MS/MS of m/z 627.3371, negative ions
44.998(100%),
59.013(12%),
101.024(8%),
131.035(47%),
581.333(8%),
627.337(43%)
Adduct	[M+HCOO]-
Candidate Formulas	C31H50O10 (-2.6 ppm), C27H55ClN4O3S2 (-2.6 ppm), C27H53Cl2FN6S (-4.2 ppm), C26H50N2O12 (+4.3 ppm); 133 CHNOPSFCl formulas within 5 ppm
Formula	C31H50O10
Fragments	131.035 C5H7O4-; 59.013 C2H3O2-; 44.998 CHO2-
Diagnostic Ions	59.013 = acetate or sugar cross-ring ion
Class	Terpene glycosides
Smiles	C=CC1(C)C=C2CCC3C(C)(C)C(OC4OC(CO)C(O)C4O)CCC3(C)C2CC1OC1OC(C)C(O)C(O)C1O
Instrument	Orbitrap ID-X
Collision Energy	merged NCE 20/30/60
